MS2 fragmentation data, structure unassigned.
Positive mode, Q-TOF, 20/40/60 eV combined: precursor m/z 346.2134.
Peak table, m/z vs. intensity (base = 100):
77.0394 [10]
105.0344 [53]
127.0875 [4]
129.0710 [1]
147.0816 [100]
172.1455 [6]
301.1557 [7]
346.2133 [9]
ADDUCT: [M+H]+
NEUTRAL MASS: 345.2052
PRECURSOR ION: C19H28N3O3+
FRAGMENTS: 147.0816 C10H11O+; 105.0344 C7H5O+; 77.0394 C6H5+
DIAGNOSTIC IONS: 77.0394 = phenyl
FORMULA: C19H27N3O3
RDBE: 8
GROUPS: amide, urea, benzene ring, piperidine
SMILES: CN(C)C(=O)NC1CCN(C(=O)C2(c3ccccc3)CCCO2)CC1
